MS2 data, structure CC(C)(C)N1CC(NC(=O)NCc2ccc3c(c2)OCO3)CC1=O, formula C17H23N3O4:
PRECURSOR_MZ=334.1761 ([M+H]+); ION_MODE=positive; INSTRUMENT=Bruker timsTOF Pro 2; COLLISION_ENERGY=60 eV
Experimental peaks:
small peaks: [79.055 [C6H7+]; 127.051 [C5H7N2O2+]]
mid-size peaks: [77.039 [C6H5+]; 84.045 [C4H6NO+]; 105.035 [C7H5O+]]
big peaks: [135.045 [C8H7O2+]]
